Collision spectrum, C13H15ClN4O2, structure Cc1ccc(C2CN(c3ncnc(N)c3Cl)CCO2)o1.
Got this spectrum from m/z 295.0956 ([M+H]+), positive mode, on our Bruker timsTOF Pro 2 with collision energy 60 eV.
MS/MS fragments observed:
- High [> 30 %]: 100.9909 127.0065
- Mid [5–30 %]: 81.0458 85.9798 99.9832 99.9957 108.0563 115.0066 [C4H4ClN2+] 117.0095 130.0183 [C4H5ClN3+] 143.0252
